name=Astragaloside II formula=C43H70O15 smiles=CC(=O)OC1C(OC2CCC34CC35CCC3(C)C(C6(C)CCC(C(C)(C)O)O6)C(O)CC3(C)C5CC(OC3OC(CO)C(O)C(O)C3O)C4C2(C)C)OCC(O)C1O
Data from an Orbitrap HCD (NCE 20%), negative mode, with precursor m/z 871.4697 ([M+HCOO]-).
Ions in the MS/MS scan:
59.0133|22 89.0240|5 179.0548|7 765.4398|6 825.4622|19
871.4678|100
